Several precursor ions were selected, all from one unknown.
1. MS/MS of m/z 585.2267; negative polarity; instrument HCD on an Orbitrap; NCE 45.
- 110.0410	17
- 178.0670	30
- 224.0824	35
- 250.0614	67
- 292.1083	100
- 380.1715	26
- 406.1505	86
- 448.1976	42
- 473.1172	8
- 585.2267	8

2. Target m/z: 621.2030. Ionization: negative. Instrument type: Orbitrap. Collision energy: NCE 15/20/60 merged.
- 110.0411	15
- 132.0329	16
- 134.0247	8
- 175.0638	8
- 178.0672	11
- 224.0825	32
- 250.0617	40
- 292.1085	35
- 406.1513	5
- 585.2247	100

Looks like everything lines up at 586.2340 from 585.2267 as [M-H]-, 586.2336 from 621.2030 as [M+Cl]- neutral.
1. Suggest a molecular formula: C31H31FN6O5
2. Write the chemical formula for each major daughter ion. from the [M-H]- precursor, 448.1976 C24H26N5O4-; 406.1505 C21H20N5O4-; 292.1083 C17H14N3O2-; 250.0614 C14H8N3O2-; 224.0824 C13H10N3O-
3. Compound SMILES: O=C(NCCN1CCOCC1)c1cc2c(Oc3ccc(NC(=O)C4(C(=O)Nc5ccc(F)cc5)CC4)cc3)ccnc2[nH]1
4. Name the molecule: Tyrosine kinase inhibitor
